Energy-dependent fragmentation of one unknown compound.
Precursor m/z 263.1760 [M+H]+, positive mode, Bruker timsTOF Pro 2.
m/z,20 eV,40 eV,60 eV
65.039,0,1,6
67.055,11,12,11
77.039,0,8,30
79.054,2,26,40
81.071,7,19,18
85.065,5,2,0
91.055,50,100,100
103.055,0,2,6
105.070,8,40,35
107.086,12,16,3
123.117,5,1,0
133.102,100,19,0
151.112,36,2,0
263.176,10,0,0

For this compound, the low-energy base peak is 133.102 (C10H13+) and the high-energy base peak is 91.055 (C7H7+).
Which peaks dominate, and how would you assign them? 151.112 C10H15O+, 133.102 C10H13+, 107.086 C8H11+, 105.070 C8H9+, 91.055 C7H7+, 81.071 C6H9+, 79.054 C6H7+, 77.039 C6H5+. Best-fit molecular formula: C15H22N2O2. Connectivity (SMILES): C1CCC(C2CC2C(=O)NCc2nocc2C)CC1.
